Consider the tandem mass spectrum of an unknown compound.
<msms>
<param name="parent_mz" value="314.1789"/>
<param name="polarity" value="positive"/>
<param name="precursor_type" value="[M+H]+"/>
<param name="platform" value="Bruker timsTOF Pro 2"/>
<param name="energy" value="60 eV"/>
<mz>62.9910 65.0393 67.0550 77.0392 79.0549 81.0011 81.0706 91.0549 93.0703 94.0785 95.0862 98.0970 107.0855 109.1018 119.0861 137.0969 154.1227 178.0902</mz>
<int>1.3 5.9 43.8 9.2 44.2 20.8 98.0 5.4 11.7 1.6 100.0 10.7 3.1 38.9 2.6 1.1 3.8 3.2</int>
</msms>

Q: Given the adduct [M+H]+, what is the neutral mass? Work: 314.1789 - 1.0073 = 313.1716 Da.
Elemental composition C16H27NO3S (+1.5 ppm, RDBE 4), picked from 22 formulas within 10 ppm.
Formulas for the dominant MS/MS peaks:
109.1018 C8H13+, loss of C8H15NO3S
95.0862 C7H11+, loss of C9H17NO3S
81.0706 C6H9+, loss of C10H19NO3S
79.0549 C6H7+, loss of C10H21NO3S
67.0550 C5H7+, loss of C11H21NO3S
Formula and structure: C16H27NO3S; CS(=O)(=O)C1CCCC(NC(=O)CC2CC3CCC2C3)C1
